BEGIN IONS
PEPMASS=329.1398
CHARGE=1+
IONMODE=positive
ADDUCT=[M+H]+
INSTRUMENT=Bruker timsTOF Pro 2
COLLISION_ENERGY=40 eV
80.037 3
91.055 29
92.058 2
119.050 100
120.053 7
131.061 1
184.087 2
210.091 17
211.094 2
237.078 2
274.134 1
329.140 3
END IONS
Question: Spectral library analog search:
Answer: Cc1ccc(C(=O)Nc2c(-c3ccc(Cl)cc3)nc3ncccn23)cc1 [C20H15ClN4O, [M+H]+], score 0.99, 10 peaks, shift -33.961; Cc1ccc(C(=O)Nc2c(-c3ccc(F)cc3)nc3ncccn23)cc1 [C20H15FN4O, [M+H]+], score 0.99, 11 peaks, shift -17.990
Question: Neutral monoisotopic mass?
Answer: 328.1324
Question: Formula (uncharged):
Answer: C20H16N4O
Question: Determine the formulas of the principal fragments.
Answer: 119.050 C8H7O+; 91.055 C7H7+
Question: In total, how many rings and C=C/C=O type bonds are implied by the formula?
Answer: 15
Question: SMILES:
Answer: Cc1ccc(C(=O)Nc2c(-c3ccccc3)nc3ncccn23)cc1
